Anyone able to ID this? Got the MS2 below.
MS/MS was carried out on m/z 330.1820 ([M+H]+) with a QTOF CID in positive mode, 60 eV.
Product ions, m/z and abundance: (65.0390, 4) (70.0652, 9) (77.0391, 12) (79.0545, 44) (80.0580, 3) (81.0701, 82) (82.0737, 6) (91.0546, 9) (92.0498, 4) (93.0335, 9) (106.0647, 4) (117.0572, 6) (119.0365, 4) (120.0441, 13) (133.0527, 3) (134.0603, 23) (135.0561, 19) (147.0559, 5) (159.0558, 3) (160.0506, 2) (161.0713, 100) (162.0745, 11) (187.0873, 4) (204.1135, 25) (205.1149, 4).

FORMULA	C18H23N3O3
RDBE	9
SMILES	CC1(C)CCC(C(=O)N2CCN(c3nc4ccccc4o3)CC2)O1
NAME	2-[4-(5,5-dimethyloxolane-2-carbonyl)piperazin-1-yl]-1,3-benzoxazole
